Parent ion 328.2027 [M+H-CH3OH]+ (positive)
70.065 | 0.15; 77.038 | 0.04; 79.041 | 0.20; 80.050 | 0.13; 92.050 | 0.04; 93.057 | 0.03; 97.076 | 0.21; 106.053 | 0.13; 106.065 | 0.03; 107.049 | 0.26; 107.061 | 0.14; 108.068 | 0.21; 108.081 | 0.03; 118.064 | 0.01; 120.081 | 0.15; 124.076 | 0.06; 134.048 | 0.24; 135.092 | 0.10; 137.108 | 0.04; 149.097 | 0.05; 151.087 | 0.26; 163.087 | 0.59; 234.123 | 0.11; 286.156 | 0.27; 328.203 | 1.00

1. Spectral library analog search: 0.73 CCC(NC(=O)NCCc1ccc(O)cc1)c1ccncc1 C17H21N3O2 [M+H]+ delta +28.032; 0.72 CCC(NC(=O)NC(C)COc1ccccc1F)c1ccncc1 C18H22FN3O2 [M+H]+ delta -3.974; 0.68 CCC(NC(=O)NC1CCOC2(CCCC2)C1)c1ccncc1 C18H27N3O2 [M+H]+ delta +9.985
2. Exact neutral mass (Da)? 359.2209
3. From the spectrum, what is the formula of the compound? C20H29N3O3
4. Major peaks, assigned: 286.156 C16H20N3O2+, 163.087 C9H11N2O+, 151.087 C8H11N2O+
5. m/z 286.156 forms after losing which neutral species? C3H6
6. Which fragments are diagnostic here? 70.065 = pyrrolinium (proline/pyrrolidine immonium)
7. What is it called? N-[1-(5-methoxy-4-methylpyridine-3-carbonyl)-4,4-dimethylpyrrolidin-3-yl]-3-methylcyclobutane-1-carboxamide
8. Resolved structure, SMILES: COc1cncc(C(=O)N2CC(NC(=O)C3CC(C)C3)C(C)(C)C2)c1C
9. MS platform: Bruker timsTOF Pro 2
10. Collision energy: stepped 20/40/60 eV
11. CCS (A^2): 179.5
